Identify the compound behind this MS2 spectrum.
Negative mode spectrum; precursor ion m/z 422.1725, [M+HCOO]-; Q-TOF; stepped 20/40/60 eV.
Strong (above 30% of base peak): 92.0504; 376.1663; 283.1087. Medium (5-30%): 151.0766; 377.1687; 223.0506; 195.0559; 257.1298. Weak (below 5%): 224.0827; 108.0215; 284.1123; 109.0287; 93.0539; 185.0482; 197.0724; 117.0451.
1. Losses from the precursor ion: CH2O2 (formic acid from the adduct) to 376.1663
2. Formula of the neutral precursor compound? C22H23N3O3
3. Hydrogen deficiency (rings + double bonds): 13
4. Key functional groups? urea, benzene ring, pyridine
5. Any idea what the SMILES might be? CCCOc1ccccc1Oc1ncccc1CNC(=O)Nc1ccccc1
